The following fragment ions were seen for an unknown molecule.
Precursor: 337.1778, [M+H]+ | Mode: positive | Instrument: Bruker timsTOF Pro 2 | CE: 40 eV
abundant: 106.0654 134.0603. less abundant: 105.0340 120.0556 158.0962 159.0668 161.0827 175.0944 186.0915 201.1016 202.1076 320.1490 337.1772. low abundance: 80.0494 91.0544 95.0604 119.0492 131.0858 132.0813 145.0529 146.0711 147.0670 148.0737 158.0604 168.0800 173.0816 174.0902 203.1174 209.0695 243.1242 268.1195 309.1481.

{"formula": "C18H20N6O", "smiles": "c1cc(NC2CCN(Cc3ccc(C(N)=O)cc3)C2)nn2ccnc12"}
